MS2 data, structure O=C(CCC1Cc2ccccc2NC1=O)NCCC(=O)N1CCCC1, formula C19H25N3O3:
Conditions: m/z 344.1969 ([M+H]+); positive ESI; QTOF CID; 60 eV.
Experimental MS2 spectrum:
126.0917  17; 128.0500  21; 130.0658  9
132.0448  100; 146.0608  38; 146.0972  14
158.0605  14; 174.0919  53
Ion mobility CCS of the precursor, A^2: 187.9
